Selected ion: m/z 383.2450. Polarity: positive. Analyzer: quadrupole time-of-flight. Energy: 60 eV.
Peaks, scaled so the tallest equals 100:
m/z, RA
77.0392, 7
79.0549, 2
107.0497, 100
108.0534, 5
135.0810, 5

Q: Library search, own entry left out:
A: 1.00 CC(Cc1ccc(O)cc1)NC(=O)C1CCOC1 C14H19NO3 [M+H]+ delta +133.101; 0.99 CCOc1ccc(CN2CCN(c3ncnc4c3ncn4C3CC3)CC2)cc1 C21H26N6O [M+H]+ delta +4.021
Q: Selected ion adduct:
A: [M+H]+
Q: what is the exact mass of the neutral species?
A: 382.2369
Q: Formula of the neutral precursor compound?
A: C22H30N4O2
Q: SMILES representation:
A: CCOc1ccc(CN2CCCC(N(Cc3cncnc3)C(C)=O)CC2)cc1
Q: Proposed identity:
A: N-{1-[(4-ethoxyphenyl)methyl]azepan-4-yl}-N-[(pyrimidin-5-yl)methyl]acetamide
